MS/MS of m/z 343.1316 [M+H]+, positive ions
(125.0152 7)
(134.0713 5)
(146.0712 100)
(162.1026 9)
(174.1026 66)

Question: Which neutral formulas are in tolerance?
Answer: C13H24FO7P (-0.1 ppm), C18H19ClN4O (-1.2 ppm), C13H19ClF4N4 (+2.6 ppm), C15H28ClFOS2 (-3.2 ppm), C23H18O3 (-3.7 ppm); 36 CHNOPSFCl formulas within 5 ppm
Question: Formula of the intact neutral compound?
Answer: C18H19ClN4O
Question: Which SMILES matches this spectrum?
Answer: CCn1c(CCNC(=O)Cc2ccc(Cl)cc2)nc2cccnc21
Question: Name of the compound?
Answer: 2-(4-CHLOROPHENYL)-N-(2-{3-ETHYL-3H-IMIDAZO[4,5-B]PYRIDIN-2-YL}ETHYL)ACETAMIDE
Question: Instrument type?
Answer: Orbitrap ID-X
Question: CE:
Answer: NCE 60
